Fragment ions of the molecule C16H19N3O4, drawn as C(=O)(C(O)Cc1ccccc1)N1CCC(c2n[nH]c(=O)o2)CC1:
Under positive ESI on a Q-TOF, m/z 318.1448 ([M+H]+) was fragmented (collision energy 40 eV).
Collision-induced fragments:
**30-100%** 103.0541 [C8H7+],112.0760 [C6H10NO+],121.0648 [C8H9O+],125.0714 [C6H9N2O+],152.0819 [C7H10N3O+],168.0779 [C7H10N3O2+],170.0931 [C7H12N3O2+]
**5-30%** 79.0539 [C6H7+],82.0648 [C5H8N+],84.0804 [C5H10N+],109.0761 [C6H9N2+],110.0603 [C6H8NO+],126.0294,153.0654 [C7H9N2O2+],170.0799,196.0709 [C8H10N3O3+]
CCS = 169.6
